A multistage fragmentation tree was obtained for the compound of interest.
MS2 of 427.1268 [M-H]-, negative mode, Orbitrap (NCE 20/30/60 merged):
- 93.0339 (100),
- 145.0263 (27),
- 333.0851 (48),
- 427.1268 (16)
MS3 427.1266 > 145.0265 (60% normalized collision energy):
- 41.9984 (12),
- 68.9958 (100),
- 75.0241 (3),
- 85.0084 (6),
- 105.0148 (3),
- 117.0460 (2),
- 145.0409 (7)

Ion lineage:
C23H18F3N2O3- -(C16H14N2O3)-> C7H4F3-
What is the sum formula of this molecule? C23H19F3N2O3
Common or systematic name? N-(2-phenoxyethyl)-2-{[2-(trifluoromethyl)benzoyl]amino}benzamide
Elucidated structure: C(CNC(=O)c1ccccc1NC(=O)c1ccccc1C(F)(F)F)Oc1ccccc1
